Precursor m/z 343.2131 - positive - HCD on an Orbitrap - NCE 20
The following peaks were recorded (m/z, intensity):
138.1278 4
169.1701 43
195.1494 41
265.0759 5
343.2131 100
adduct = [M+H]+
neutral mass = 342.2056
precursor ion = C19H27N4O2+
fragments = 195.1494 C11H19N2O+; 169.1701 C10H21N2+; 138.1278 C9H16N+
formula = C19H26N4O2
smiles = N(C(=O)N1CCCC2(CCN(C)CC2)C1)c1cccc2oc(C)nc12
